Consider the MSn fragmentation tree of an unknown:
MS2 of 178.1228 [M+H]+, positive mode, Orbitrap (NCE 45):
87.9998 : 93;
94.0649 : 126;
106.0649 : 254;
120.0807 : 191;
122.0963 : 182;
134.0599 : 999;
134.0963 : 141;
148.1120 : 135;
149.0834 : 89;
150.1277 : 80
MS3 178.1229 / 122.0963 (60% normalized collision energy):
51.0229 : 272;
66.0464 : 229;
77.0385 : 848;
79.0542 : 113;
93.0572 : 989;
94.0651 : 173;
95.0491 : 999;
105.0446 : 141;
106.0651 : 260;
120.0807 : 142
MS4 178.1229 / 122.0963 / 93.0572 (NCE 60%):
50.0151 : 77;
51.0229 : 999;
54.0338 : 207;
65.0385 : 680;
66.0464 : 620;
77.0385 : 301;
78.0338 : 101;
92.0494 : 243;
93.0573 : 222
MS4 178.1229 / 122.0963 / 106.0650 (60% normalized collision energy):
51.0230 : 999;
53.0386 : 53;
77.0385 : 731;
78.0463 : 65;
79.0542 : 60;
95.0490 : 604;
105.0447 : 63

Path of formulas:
C11H16NO+, minus C3H4O gives C8H12N+, minus C2H5 gives C6H7N+
C11H16NO+, minus C3H4O gives C8H12N+, minus CH4 gives C7H8N+
Provide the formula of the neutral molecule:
C11H15NO
Structure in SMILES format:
CCN(CC)c1ccc(C=O)cc1
Library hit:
4-(Diethylamino)benzaldehyde
